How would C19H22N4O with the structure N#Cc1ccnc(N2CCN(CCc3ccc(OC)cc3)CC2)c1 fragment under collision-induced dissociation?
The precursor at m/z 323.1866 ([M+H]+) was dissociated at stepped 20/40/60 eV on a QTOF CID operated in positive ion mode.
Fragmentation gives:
77.040 11
79.055 11
91.055 5
103.030 3
103.055 15
105.071 33
120.058 9
135.081 100
146.072 25
172.088 4
323.187 74
